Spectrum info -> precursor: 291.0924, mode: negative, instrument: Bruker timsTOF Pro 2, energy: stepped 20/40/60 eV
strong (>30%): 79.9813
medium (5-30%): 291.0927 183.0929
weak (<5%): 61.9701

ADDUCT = [M-H]-
CANDIDATE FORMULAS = C13H16N4O2S (+1.0 ppm), C21H12N2 (-1.3 ppm), C18H13FN2O (-5.2 ppm), C6H19ClFN6O2P (+5.9 ppm); 39 CHNOPSFCl formulas within 10 ppm
FORMULA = C13H16N4O2S
PRECURSOR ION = C13H15N4O2S-
FRAGMENTS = 183.0929 C12H11N2-; 79.9813 H2NO2S-; 61.9701 NOS-
GROUPS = sulfonamide, benzene ring, pyrazole
SMILES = NS(=O)(=O)NCc1nn(-c2ccccc2)c2c1CCC2
